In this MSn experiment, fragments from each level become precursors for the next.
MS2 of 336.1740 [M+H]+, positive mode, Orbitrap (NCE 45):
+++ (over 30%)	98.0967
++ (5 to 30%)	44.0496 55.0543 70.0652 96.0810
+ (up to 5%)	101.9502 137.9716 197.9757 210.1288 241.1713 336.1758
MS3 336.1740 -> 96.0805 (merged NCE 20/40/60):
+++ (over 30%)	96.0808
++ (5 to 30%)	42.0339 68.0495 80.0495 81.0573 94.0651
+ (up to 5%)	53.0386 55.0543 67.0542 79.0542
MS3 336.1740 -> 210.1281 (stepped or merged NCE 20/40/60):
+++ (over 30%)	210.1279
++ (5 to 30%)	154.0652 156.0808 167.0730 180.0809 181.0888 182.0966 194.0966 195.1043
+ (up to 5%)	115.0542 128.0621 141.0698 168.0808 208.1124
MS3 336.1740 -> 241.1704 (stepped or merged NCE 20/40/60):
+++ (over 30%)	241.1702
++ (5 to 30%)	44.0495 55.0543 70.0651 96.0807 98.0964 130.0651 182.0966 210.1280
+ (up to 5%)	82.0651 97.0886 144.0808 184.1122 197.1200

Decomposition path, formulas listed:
C17H26N3O2S+ -(C11H16N2O2S)-> C6H10N+
C17H26N3O2S+ -(C2H10N2O2S)-> C15H16N+
C17H26N3O2S+ -(CH5NO2S)-> C16H21N2+
Question: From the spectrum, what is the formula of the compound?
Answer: C17H25N3O2S
Question: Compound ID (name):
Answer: naratriptan
Question: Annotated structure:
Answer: CNS(=O)(=O)CCc1ccc2[nH]cc(C3CCN(C)CC3)c2c1
